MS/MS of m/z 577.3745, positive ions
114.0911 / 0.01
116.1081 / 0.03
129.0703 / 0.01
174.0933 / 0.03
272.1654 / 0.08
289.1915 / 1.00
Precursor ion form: [2M+H]+
Neutral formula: C17H24N2O2
Give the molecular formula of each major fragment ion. 289.1915 C17H25N2O2+; 272.1654 C17H22NO2+; 174.0933 C11H12NO+; 116.1081 C6H14NO+
Unsaturation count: 7
Putative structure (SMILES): CC1CN(C(=O)Cc2cccc3c2CCNC3)C(C)CO1
Which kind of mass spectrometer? Bruker timsTOF Pro 2
Collision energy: 40 eV
CCS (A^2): 243.3
